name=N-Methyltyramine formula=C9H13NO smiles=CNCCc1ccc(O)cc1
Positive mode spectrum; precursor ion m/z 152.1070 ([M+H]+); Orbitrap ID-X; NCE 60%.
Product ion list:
Tall (30-100%) at m/z 95.0487 103.0538 91.0538.
Medium (5-30%) at m/z 93.0695 121.0643 77.0382 53.0383 51.0227.
Short (0-5%) at m/z 65.0382 102.0461 55.0176.
